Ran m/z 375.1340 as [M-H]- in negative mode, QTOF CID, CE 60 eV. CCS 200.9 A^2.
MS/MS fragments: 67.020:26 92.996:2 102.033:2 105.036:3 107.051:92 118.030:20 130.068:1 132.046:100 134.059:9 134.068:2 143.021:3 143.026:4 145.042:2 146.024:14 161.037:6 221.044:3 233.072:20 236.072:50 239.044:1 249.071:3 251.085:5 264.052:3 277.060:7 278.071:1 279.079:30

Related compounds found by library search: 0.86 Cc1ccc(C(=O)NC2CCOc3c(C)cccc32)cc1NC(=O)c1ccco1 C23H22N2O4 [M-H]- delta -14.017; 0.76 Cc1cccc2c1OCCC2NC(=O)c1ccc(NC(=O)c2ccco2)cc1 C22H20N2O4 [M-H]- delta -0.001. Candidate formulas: C22H23ClF2O (+1.9 ppm), C22H20N2O4 (-2.7 ppm), C15H25F4O4P (-3.7 ppm), C17H20N4O6 (+8.0 ppm), C13H25FO11 (+8.5 ppm); 110 CHNOPSFCl formulas within 10 ppm. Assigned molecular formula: C22H20N2O4. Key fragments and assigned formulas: 236.072 C15H10NO2-; 132.046 C8H6NO-; 107.051 C7H7O-. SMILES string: Cc1cccc2c1OCCC2NC(=O)c1cccc(NC(=O)c2ccco2)c1.
